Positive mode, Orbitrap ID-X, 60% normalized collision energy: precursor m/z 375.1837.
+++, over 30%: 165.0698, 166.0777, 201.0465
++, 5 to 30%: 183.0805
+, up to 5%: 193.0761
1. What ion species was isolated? [M+H]+
2. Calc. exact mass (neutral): 374.1761
3. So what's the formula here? C21H27ClN2O2
4. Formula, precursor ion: C21H28ClN2O2+
5. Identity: hydroxyzine
6. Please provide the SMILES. OCCOCCN1CCN(C(c2ccccc2)c2ccc(Cl)cc2)CC1
